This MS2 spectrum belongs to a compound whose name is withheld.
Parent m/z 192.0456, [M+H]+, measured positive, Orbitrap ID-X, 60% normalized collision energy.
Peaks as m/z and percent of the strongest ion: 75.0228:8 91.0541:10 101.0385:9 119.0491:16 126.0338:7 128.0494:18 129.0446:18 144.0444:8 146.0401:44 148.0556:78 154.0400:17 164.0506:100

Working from [M+H]+: M = 192.0456 - 1.0073 = 191.0383 Da.
Mass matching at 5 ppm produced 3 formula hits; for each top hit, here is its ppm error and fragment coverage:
C10H6FNO2 +0.4 ppm, 89%
C5H9F4NS -4.5 ppm, 0%
C5H7ClFN5 +4.8 ppm, 24%
m/z 164.0506 fits C9H7FNO+ from C10H6FNO2 but has no sub-formula in C5H7ClFN5.
Best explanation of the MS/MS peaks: C10H6FNO2 (+0.4 ppm, RDBE 8).
Annotated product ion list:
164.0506 C9H7FNO+, loss of carbon monoxide (CO)
148.0556 C9H7FN+, loss of carbon dioxide (CO2)
146.0401 C9H5FN+, loss of formic acid (or H2O + CO) (CH2O2)
144.0444 C9H6NO+, loss of CHFO
128.0494 C9H6N+, loss of CHFO2
126.0338 C9H4N+, loss of CH3FO2
Assign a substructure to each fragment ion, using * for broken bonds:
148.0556 *c1cnc2ccc(F)cc2c1
146.0401 *c1cnc2ccc(F)cc2c1
128.0494 *c1ccc2ncc(*)cc2c1
126.0338 *c1ccc2ncc(*)cc2c1
Match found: C10H6FNO2 / O=C(O)c1cnc2ccc(F)cc2c1
